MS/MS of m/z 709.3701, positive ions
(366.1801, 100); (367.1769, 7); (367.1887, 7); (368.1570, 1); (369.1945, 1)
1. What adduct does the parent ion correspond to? [2M+Na]+
2. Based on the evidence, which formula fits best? C19H25N3O3
3. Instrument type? Bruker timsTOF Pro 2
4. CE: stepped 20/40/60 eV
5. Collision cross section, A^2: 250.8
